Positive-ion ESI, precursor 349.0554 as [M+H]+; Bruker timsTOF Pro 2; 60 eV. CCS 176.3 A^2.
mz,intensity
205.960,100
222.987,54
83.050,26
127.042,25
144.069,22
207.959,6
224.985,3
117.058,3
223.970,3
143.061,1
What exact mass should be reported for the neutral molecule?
348.0473
What's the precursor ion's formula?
C16H18BrN2O2+
What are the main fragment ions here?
222.987 C9H8BrN2+, 205.960 C9H5BrN+, 144.069 C9H8N2+, 127.042 C9H5N+, 83.050 C5H7O+
Peak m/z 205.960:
C9H5BrN+
Lost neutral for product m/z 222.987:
C7H10O2
Elemental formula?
C16H17BrN2O2
Double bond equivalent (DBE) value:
9
Functional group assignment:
amide, benzene ring, pyridine, aryl bromide
Proposed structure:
O=C(CC1CCOCC1)Nc1nccc2cc(Br)ccc12
